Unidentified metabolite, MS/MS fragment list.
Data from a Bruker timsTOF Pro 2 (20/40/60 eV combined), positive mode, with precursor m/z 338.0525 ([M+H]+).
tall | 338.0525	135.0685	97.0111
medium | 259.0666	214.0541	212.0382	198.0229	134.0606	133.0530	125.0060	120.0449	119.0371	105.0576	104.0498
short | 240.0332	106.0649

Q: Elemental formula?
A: C15H15NO4S2
Q: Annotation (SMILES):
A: CS(=O)(=O)c1ccc2c(c1)N(C(=O)Cc1cccs1)CCO2
